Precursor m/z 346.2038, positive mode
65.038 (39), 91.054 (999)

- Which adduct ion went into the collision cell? [M+H]+
- Candidate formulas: C14H29F2NO6 (+0.7 ppm), C10H28FN7O3S (+2.0 ppm), C21H23N5 (+3.4 ppm), C12H26F3N5O3 (-6.5 ppm), C15H28ClN5O2 (+9.8 ppm); 27 CHNOPSFCl formulas within 10 ppm
- Molecular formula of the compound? C21H23N5
- How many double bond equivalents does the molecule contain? 13
- Functional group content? tertiary amine, nitrile, benzene ring, piperidine, pyrrolidine
- 2D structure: N#Cc1nccnc1N1CC2CCC1C1CN(Cc3ccccc3)CC21
- What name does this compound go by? 3-{4-benzyl-4,8-diazatricyclo[5.2.2.0,2,6]undecan-8-yl}pyrazine-2-carbonitrile
- Instrument: Bruker timsTOF Pro 2
- CE: 60 eV
- Collision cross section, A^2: 189.2
